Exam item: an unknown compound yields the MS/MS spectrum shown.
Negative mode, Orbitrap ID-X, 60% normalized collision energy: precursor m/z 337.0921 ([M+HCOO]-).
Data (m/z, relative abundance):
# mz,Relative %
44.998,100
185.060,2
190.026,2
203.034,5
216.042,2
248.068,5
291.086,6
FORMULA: C15H16O6
CLASS: Organoheterocyclic compounds > Benzopyrans > 2-benzopyrans
SMILES: O1C(=O)c2c(O)cc(OC)cc2C2=CC(O)C(O)CC12C
NAME: Altenuene
REPORTED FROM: Alternaria alternata, Alternaria tenuis, Alternaria mali
